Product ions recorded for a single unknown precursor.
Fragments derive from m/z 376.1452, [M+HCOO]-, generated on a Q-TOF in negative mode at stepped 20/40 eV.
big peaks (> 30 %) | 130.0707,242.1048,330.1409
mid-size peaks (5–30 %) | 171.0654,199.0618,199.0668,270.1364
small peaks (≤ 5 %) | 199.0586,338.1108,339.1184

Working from [M+HCOO]-: M = 376.1452 - 44.9982 = 331.1470 Da.
For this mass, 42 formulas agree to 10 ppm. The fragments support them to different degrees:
C8H23ClFN9S +0.1 ppm, 97%
C16H21N5OS +1.0 ppm, 99%
C13H22FN5O2S -2.5 ppm, 98%
C11H21F4N5S +4.9 ppm, 98%
C16H26FNOS2 +9.1 ppm, 98%
Consensus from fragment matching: C16H21N5OS (+1.0 ppm error, RDBE 9).
Fragment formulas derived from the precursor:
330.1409 C16H20N5OS-, loss of formic acid from the adduct (CH2O2)
270.1364 C14H16N5O-, loss of C3H6O2S
242.1048 C12H12N5O-, loss of C5H10O2S
130.0707 C6H12NS-, loss of C11H10N4O3
Compound: CCC1CN(C(=O)NCc2ccc(-n3cncn3)cc2)CCS1; Formula: C16H21N5OS
